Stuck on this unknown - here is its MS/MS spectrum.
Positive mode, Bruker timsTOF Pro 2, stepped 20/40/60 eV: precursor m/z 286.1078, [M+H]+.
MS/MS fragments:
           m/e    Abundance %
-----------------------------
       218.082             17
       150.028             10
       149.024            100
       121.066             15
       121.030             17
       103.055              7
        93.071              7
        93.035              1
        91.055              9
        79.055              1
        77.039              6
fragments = 218.082 C12H12NO3+; 149.024 C8H5O3+; 121.066 C8H9O+; 121.030 C7H5O2+; 91.055 C7H7+
formula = C16H15NO4
smiles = c1cc(C(=O)O)ccc1C(=O)N1CCCC1c1ccco1
